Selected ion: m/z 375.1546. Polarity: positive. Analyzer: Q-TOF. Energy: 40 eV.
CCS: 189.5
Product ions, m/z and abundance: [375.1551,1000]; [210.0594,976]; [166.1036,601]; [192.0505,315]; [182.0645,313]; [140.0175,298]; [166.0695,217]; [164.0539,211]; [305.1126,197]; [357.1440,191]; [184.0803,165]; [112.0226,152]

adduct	[M+H]+
neutral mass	374.1464
precursor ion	C20H24FN2O2S+
fragments	305.1126 C16H18FN2OS+; 210.0594 C10H12NO2S+; 166.1036 C10H13FN+
formula	C20H23FN2O2S
rdbe	10
groups	amide, benzene ring, thiazole, aryl fluoride
smiles	C1CC1(Cc1ccc(F)cc1)NC(=O)c1sc(C2CCCOC2)nc1C
